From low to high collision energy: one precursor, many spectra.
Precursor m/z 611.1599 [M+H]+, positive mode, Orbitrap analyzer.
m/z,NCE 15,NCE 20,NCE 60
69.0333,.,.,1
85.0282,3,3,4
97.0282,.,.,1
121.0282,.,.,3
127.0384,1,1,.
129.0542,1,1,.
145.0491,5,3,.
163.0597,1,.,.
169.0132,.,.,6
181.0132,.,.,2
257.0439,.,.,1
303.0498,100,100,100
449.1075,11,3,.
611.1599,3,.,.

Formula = C27H30O16
Np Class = Shikimates and Phenylpropanoids; Flavonoids; Flavonols
Smiles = c1(OC2OC(C)C(O)C(OC3OC(CO)C(O)C(O)C3O)C2O)cc(O)c2c(=O)c(O)c(-c3ccc(O)cc3)oc2c1O
Name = Rhodiosin
Main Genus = Rhodiola
